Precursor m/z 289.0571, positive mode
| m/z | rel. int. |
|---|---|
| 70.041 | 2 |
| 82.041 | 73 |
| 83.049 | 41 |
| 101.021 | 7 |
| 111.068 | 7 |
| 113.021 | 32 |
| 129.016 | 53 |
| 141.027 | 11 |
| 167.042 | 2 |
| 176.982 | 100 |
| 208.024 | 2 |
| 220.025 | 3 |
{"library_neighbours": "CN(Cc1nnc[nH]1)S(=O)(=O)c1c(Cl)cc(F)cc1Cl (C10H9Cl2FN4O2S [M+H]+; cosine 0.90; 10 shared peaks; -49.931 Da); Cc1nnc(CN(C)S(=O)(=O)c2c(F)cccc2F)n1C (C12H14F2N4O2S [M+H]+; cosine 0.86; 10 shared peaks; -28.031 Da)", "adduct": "[M+H]+", "neutral_mass": "288.0493", "formula": "C10H10F2N4O2S", "fragments": "176.982 C6H3F2O2S+, 113.021 C6H3F2+", "groups": "sulfonamide; benzene ring; aryl fluoride", "smiles": "CN(Cc1nnc[nH]1)S(=O)(=O)c1ccc(F)cc1F", "name": "2,4-difluoro-N-methyl-N-[(4H-1,2,4-triazol-3-yl)methyl]benzene-1-sulfonamide", "instrument": "Bruker timsTOF Pro 2", "collision_energy": "40 eV", "ccs": "160.2"}
